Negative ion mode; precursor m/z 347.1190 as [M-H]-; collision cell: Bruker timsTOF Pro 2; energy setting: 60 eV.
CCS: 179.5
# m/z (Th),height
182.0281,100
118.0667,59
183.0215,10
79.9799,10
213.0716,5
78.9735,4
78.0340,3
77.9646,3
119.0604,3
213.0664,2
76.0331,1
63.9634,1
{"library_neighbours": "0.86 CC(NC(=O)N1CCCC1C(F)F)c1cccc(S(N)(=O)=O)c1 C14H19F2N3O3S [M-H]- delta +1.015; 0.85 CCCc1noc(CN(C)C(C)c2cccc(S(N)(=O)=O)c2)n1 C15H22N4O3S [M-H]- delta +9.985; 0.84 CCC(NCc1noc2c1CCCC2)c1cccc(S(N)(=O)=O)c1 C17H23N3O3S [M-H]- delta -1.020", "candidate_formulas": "C16H20N4O3S (+1.9 ppm), C22H21O2P (-4.7 ppm), C10H21N8O2PS (+4.9 ppm), C14H17FN8S (-5.2 ppm); 87 CHNOPSFCl formulas within 10 ppm", "formula": "C16H20N4O3S", "fragments": "213.0716 C9H13N2O2S-; 182.0281 C8H8NO2S-; 79.9799 H2NO2S-", "rdbe": "9", "smiles": "CC(c1ccc(S(N)(=O)=O)cc1)N(C)C(=O)NCc1cccnc1"}
